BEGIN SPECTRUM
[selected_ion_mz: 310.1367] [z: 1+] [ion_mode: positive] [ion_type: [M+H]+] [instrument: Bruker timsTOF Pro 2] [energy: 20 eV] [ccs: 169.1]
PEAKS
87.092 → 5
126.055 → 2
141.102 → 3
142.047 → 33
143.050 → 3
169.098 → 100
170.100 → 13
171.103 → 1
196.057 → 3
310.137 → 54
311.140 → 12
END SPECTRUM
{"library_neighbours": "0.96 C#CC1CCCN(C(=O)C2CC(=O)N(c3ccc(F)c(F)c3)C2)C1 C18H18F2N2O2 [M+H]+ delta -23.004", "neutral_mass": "309.1289", "candidate_formulas": "C10H23N5O2S2 (+0.3 ppm), C15H17F2N3O2 (+1.7 ppm), C13H22F2NO3P (-3.6 ppm), C9H19F4N3O4 (-5.6 ppm), C9H20ClN7O3 (-7.1 ppm); 31 CHNOPSFCl formulas within 10 ppm", "formula": "C15H17F2N3O2", "fragments": "196.057 C10H8F2NO+; 169.098 C8H13N2O2+; 142.047 C7H6F2N+; 87.092 C4H11N2+", "smiles": "O=C(C1CC(=O)N(c2ccc(F)cc2F)C1)N1CCNCC1"}
